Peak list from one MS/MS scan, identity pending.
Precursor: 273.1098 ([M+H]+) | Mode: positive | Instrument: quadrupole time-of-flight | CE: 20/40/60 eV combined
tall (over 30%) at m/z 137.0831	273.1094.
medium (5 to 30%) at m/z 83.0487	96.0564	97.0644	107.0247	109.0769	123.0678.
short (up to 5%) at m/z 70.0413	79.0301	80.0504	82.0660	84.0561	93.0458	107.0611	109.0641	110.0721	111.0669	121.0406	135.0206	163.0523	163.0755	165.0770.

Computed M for [M+H]+: 273.1098 - 1.0073 = 272.1025
31 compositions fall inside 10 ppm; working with C12H12N6O2 (+1.3 ppm; RDBE 10).
How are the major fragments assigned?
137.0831 C6H9N4+, loss of C6H4N2O2
123.0678 C5H7N4+, loss of C7H6N2O2
121.0406 C6H5N2O+, loss of C6H8N4O
111.0669 C4H7N4+, loss of C8H6N2O2
107.0247 C5H3N2O+, loss of C7H10N4O
96.0564 C4H6N3+, loss of C8H7N3O2
Record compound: 3-(furan-2-yl)-5-{7-methyl-5H,6H,7H,8H-[1,2,4]triazolo[4,3-a]pyrazin-6-yl}-1,2,4-oxadiazole [C12H12N6O2] CN1Cc2nncn2CC1c1nc(-c2ccco2)no1
